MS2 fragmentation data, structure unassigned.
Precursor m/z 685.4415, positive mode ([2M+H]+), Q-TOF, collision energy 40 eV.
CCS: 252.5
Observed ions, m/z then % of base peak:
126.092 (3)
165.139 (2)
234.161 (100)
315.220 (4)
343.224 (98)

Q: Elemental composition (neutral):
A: C18H26N6O
Q: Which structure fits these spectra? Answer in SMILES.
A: c1(C)n[nH]c(C)c1CCC(=O)N1CCCC1Cn1cc(C2CC2)nn1
